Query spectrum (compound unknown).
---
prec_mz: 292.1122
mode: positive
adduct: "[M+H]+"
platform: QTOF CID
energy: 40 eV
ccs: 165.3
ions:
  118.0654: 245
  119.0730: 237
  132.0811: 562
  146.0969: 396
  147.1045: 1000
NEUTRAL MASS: 291.1041
PRECURSOR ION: C14H18N3O2S+
FRAGMENTS: 147.1045 C10H13N+, 146.0969 C10H12N+, 132.0811 C9H10N+, 119.0730 C8H9N+, 118.0654 C8H8N+
FORMULA: C14H17N3O2S
RDBE: 8
SMILES: Cn1cnc(S(=O)(=O)N2CCCCc3ccccc32)c1
